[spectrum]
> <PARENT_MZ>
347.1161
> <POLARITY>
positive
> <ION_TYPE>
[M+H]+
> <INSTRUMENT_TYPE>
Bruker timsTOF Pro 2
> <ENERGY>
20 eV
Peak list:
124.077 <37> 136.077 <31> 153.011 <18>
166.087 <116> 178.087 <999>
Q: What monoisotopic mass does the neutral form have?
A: 346.1084
Q: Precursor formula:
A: C18H20ClN2O3+
Q: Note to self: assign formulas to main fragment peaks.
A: 178.087 C10H12NO2+, 166.087 C9H12NO2+, 124.077 C7H10NO+
Q: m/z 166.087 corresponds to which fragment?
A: C9H12NO2+
Q: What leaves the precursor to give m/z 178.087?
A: C8H8ClNO
Q: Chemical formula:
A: C18H19ClN2O3
Q: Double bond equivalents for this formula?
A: 10
Q: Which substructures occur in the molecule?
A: amide, methoxy, benzene ring, aryl chloride
Q: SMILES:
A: COc1ccc(CNC(=O)c2ccc(C)cc2Cl)cc1NC(C)=O
